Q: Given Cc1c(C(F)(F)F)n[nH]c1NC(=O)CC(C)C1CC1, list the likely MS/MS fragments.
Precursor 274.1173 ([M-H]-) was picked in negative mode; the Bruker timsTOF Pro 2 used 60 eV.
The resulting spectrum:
# large [30-100%]
76.0199	96.0260	124.0323	144.0385
# medium [5-30%]
164.0449 [C5H5F3N3-]	190.0227
# small [0-5%]
103.0176	170.0173 [C6H2F2N3O-]
Ion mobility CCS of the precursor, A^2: 161.0
